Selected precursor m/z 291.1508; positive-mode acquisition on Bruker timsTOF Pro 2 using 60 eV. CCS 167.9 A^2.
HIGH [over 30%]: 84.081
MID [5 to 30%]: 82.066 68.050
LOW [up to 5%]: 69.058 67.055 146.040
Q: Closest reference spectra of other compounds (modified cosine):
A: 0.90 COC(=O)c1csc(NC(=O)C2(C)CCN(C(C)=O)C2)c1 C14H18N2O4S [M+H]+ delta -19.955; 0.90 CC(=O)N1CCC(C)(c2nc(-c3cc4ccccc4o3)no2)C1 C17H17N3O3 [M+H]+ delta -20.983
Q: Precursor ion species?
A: [M+H]+
Q: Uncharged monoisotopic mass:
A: 290.1431
Q: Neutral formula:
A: C16H19FN2O2
Q: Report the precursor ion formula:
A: C16H20FN2O2+
Q: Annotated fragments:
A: 84.081 C5H10N+, 82.066 C5H8N+, 68.050 C4H6N+
Q: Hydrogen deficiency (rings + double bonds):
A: 8
Q: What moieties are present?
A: amide, benzene ring, pyrrolidine, aryl fluoride
Q: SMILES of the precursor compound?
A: CC(=O)N1CCC(C)(C(=O)N2CCc3c(F)cccc32)C1
